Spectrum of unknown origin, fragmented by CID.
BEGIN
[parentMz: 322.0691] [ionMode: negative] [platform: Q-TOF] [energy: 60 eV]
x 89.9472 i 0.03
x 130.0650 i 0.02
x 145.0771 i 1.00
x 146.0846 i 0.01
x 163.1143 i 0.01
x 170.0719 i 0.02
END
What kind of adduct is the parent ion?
[M-H]-
exact_mass_neutral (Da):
323.0762
What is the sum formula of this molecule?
C14H17N3O2S2
Best-matching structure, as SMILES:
CCOC(=O)CSc1nnc(Nc2cccc(C)c2C)s1
Molecule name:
ethyl 2-({5-[(2,3-dimethylphenyl)amino]-1,3,4-thiadiazol-2-yl}sulfanyl)acetate
